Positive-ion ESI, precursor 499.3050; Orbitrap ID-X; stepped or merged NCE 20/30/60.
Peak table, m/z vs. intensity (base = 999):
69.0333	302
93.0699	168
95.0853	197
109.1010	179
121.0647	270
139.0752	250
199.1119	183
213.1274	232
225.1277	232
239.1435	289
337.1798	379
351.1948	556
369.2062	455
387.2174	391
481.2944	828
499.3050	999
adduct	[M+H-H2O]+
formula	C30H44O7
smiles	CC(CC(=O)CC(C)C1CC(=O)C2(C)C3=C(C(=O)CC12C)C1(C)CCC(O)C(C)(C)C1CC3O)C(=O)O
name	Ganoderic acid B
reported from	Ganoderma lucidum, Ganoderma sinense
